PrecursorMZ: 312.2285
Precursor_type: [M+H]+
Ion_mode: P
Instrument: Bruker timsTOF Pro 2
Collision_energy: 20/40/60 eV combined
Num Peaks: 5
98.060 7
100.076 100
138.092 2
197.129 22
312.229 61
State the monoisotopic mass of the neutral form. 311.2209
Identify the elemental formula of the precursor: C16H30N3O3+
Key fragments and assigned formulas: 197.129 C10H17N2O2+; 100.076 C5H10NO+; 98.060 C5H8NO+
Any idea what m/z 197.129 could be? C10H17N2O2+
Neutral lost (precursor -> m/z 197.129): C6H13NO
Is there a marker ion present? 100.076 = methylene-morpholinium
So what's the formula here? C16H29N3O3
rdbe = 4
Contained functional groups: amide, lactam, tertiary amine, morpholine
Give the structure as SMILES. CN(CCN1CCOC(C)(C)C1)C(=O)CC1CCCC(=O)N1
What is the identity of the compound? N-[2-(2,2-dimethylmorpholin-4-yl)ethyl]-N-methyl-2-(6-oxopiperidin-2-yl)acetamide
